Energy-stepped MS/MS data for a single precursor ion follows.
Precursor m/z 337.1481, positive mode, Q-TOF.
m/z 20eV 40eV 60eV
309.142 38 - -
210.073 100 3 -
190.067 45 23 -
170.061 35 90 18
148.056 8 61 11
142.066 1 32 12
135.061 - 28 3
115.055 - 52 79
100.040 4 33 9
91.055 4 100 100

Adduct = [M+H]+
Fragments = 100.040 C4H6NO2+; 91.055 C7H7+
Formula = C16H18F2N4O2
Smiles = COC1CCN(C(=O)c2cn(CC(F)(F)c3ccccc3)nn2)C1
